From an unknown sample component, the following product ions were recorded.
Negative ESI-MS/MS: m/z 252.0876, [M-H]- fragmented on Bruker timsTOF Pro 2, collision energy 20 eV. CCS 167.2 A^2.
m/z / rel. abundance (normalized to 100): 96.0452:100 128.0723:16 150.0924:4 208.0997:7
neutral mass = 253.0950
fragments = 208.0997 C11H14NO3-; 150.0924 C9H12NO-; 128.0723 C6H10NO2-; 96.0452 C5H6NO-
formula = C12H15NO5
rdbe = 6
groups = carboxylic acid; amide; furan
smiles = O=C(O)c1ccc(CNC(=O)C2CCCOC2)o1
